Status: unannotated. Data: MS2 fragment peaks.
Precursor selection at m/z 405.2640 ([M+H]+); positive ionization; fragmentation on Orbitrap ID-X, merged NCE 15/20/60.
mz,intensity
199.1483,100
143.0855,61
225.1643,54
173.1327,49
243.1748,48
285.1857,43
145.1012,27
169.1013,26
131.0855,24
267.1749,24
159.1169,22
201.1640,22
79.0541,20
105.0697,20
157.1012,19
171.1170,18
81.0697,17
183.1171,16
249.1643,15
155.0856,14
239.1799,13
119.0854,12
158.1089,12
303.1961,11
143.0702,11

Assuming [M+H]+, subtracting the adduct gives 405.2640 - 1.0073 = 404.2567 Da for the neutral.
Exam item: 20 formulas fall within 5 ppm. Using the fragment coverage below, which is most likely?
C25H40S2 -1.0 ppm, 78%
C24H36O5 +1.1 ppm, 94%
C18H29FN10 +1.6 ppm, 80%
C25H32N4O -2.2 ppm, 91%
C25H37FOS +4.5 ppm, 88%
Under C24H36O5, m/z 285.1857 reads as C19H25O2+; under C25H32N4O it has no valid formula.
The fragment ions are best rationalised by C24H36O5 (delta +1.1 ppm, RDBE 7).
Fragments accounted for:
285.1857 C19H25O2+, loss of C5H12O3
243.1748 C17H23O+, loss of C7H14O4
225.1643 C17H21+, loss of C7H16O5
199.1483 C15H19+, loss of C9H18O5
173.1327 C13H17+, loss of C11H20O5
169.1013 C13H13+, loss of C11H24O5
145.1012 C11H13+, loss of C13H24O5
143.0855 C11H11+, loss of C13H26O5
131.0855 C10H11+, loss of C14H26O5
Give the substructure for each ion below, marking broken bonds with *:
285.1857 *C1CC(=O)OC(CCC2C(C)C=CC3=CC(C)CC(*)C32)C1
173.1327 *CC1C(C)C=CC2=CC(C)CC(*)C21
Class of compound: Delta valerolactones
Reported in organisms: Aspergillus terreus, Monascus ruber and others
Identified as lovastatin (C24H36O5); SMILES: CCC(C)C(=O)OC1CC(C)C=C2C=CC(C)C(CCC3CC(O)CC(=O)O3)C21
